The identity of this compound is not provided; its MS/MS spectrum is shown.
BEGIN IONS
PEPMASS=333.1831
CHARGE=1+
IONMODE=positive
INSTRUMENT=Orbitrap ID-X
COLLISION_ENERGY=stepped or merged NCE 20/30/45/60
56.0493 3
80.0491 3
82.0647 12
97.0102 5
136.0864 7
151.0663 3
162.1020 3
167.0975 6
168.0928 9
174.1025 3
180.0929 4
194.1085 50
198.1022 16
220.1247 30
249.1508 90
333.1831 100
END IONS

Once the [M+H]+ adduct is accounted for, M = 333.1831 - 1.0073 = 332.1758 Da.
Candidates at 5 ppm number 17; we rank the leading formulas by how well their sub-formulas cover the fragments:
C16H21FN6O -0.8 ppm, 98%
C19H20N6 +2.6 ppm, 94%
C11H24N8O2S +4.6 ppm, 87%
C15H28N2O4S -3.5 ppm, 57%
C13H22F2N6O2 -4.2 ppm, 53%
Discriminating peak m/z 151.0663: C16H21FN6O explains as C8H8FN2+; C19H20N6 has no candidate.
Given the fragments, C16H21FN6O is the most plausible formula (-0.8 ppm; RDBE 9).
Product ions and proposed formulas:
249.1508 C13H18FN4+, loss of C3H4N2O
220.1247 C12H15FN3+, loss of C4H7N3O
198.1022 C12H12N3+, loss of C4H10FN3O
194.1085 C10H13FN3+, loss of C6H9N3O
180.0929 C9H11FN3+, loss of C7H11N3O
168.0928 C8H11FN3+, loss of C8H11N3O
136.0864 C7H10N3+, loss of C9H12FN3O
82.0647 C5H8N+, loss of C11H14FN5O
56.0493 C3H6N+, loss of C13H16FN5O
Bond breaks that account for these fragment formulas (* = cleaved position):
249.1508 *CN1CCN(c2nc(C3CC3)nc(C)c2F)CC1
220.1247 *CCN(CC*)c1nc(C2CC2)nc(C)c1F
168.0928 *N(*)c1nc(C2CC2)nc(C)c1F
All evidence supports C16H21FN6O with the connectivity Cc1nnc(CN2CCN(c3nc(C4CC4)nc(C)c3F)CC2)o1.
